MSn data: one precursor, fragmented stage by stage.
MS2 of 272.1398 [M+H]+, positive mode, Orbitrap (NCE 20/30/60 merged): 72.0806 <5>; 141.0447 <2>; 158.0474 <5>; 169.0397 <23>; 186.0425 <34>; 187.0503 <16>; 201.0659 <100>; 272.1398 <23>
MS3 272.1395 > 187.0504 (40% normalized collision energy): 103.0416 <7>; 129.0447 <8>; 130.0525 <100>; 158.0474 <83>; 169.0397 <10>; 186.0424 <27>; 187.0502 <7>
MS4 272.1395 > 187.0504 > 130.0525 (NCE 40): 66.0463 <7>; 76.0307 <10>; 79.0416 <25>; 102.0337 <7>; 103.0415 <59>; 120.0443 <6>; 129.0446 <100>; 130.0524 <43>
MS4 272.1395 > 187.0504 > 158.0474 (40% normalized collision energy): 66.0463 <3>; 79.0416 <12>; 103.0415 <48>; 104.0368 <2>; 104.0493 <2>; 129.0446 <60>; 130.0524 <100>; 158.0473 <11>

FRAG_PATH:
C15H18N3O2+ -(C5H11N)-> C10H7N2O2+ -(C2HO2)-> C8H6N2+
C15H18N3O2+ -(C5H11N)-> C10H7N2O2+ -(CHO)-> C9H6N2O+
Chemical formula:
C15H17N3O2
Write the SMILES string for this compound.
c1(OC)ccc2cc(NC(=O)N3CCCC3)ccc2n1
